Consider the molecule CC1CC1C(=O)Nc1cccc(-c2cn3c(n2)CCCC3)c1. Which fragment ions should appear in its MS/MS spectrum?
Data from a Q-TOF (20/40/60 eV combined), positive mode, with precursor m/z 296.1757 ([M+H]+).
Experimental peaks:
83.049:3 132.068:2 133.076:3 145.076:2 172.087:5 173.096:6 186.115:10 197.108:5 212.120:4 213.126:13 214.134:29 215.133:6 240.113:6 254.128:2 296.176:100
Ion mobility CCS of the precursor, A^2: 181.2
